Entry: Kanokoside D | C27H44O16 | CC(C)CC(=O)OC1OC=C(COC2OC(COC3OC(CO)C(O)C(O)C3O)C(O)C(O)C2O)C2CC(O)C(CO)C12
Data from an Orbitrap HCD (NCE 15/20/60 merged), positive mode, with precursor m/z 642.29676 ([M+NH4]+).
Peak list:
79.05396   16%
91.05402   10%
105.06965   14%
107.08532   16%
117.06973   20%
135.08037   14%
163.07542   9%
181.08616   100%
199.09677   51%
325.12728   8%
343.13934   15%
361.14965   8%
